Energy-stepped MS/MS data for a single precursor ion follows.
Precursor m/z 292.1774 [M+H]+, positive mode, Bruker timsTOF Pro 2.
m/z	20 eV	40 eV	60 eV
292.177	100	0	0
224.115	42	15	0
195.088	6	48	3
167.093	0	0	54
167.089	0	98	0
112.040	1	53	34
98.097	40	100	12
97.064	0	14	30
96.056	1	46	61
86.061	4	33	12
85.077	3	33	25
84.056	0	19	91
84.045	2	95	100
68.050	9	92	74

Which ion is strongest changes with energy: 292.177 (C14H22N5O2+) at the low end, 84.045 (C4H6NO+) at the high end.
- Identify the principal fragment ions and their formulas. 224.115 C9H14N5O2+; 195.088 C8H11N4O2+; 167.093 C7H11N4O+; 112.040 C5H6NO2+; 98.097 C6H12N+; 97.064 C6H9O+; 96.056 C4H6N3+; 86.061 C4H8NO+
- State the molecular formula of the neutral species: C14H21N5O2
- Which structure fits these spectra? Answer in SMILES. C1C(C(=O)NCc2cnnn2C)CC(=O)N1C1CCCC1
- Exam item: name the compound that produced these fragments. 1-cyclopentyl-N-[(1-methyl-1H-1,2,3-triazol-5-yl)methyl]-5-oxopyrrolidine-3-carboxamide
